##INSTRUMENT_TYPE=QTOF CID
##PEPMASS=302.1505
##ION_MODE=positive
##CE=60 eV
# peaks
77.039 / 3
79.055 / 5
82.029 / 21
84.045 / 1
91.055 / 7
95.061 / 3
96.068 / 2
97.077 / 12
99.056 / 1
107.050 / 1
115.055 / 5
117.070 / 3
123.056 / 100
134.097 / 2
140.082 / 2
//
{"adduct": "[M+H]+", "candidate_formulas": "C16H19N3O3 (+1.9 ppm), C14H21F2N3S (+2.7 ppm), C11H20ClN7O (+4.8 ppm), C10H24ClN3O5 (+9.2 ppm); 30 CHNOPSFCl formulas within 10 ppm", "formula": "C16H19N3O3", "fragments": "123.056 C6H7N2O+; 97.077 C5H9N2+; 82.029 C4H4NO+", "smiles": "CCC(NC(=O)c1cn(C)nc1C)(C(=O)O)c1ccccc1"}
